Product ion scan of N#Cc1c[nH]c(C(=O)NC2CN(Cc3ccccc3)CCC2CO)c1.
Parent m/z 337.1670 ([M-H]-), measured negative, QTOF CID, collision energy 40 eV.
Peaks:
Big peaks (above 30% of base peak): 91.0306 [C5H3N2-] 215.0945 [C11H11N4O-] 337.1683 [C19H21N4O2-]
Mid-size peaks (5-30%): 134.0356 [C6H4N3O-] 160.0516 [C8H6N3O-] 174.0674 [C9H8N3O-] 190.0620 [C9H8N3O2-] 229.1094 [C12H13N4O-]
Small peaks (below 5%): 90.0229 [C5H2N2-] 118.0172 [C6H2N2O-] 147.0442 172.0512 [C9H6N3O-] 173.0594 187.0625 [C9H7N4O-] 188.0835 [C10H10N3O-] 245.1041 [C12H13N4O2-]
